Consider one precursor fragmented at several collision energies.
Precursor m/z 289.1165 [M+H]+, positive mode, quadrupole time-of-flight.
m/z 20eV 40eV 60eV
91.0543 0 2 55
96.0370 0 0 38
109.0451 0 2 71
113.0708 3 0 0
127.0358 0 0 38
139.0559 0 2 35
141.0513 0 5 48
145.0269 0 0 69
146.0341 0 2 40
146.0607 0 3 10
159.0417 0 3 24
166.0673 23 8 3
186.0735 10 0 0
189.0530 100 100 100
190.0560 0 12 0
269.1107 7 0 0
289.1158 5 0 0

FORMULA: C13H15F3N2O2
SMILES: COc1ccc(CNC(=O)NC2CC2)c(C(F)(F)F)c1
